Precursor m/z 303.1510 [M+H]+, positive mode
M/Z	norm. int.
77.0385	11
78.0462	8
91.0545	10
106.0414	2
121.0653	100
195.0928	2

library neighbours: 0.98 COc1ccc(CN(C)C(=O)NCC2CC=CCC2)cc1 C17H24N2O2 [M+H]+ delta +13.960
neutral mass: 302.1431
formula: C17H19FN2O2
smiles: COc1ccc(CN(C)C(=O)NCc2ccccc2F)cc1
name: 1-[(2-fluorophenyl)methyl]-3-[(4-methoxyphenyl)methyl]-3-methylurea
instrument: Bruker timsTOF Pro 2
collision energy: 20/40/60 eV combined
ccs: 167.1
